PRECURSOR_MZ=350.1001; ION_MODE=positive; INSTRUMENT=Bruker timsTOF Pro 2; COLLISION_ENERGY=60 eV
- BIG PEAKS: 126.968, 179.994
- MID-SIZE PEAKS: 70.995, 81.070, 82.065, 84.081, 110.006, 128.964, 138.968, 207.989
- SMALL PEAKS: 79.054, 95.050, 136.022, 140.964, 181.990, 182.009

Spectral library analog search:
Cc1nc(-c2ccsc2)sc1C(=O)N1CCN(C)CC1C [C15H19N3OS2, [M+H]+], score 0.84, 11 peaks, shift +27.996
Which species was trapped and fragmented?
[M+H]+
Formula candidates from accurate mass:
C16H16F5NS (+1.3 ppm), C9H17F2N3O9 (-1.3 ppm), C16H19N3O2S2 (+2.7 ppm); 95 CHNOPSFCl formulas within 10 ppm
What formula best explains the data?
C16H19N3O2S2
What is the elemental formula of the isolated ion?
C16H20N3O2S2+
What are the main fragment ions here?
207.989 C9H6NOS2+; 179.994 C8H6NS2+; 110.006 C5H4NS+; 82.065 C5H8N+; 81.070 C6H9+
Structural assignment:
Cc1nc(-c2cccs2)sc1C(=O)N1CCC(CC(N)=O)CC1
